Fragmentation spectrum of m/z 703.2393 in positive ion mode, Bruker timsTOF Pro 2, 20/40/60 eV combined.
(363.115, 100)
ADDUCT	[2M+Na]+
FORMULA	C19H20N2O2S
